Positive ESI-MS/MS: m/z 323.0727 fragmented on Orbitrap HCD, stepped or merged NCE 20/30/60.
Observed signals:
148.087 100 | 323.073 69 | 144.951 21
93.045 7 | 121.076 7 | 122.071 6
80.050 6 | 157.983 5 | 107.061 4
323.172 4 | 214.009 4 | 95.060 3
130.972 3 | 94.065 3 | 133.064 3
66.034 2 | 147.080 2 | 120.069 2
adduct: [M+H]+
formula: C14H15ClN4OS
smiles: Cc1ccc(N2CC(N(C)C(=O)c3ccc(Cl)s3)C2)nn1
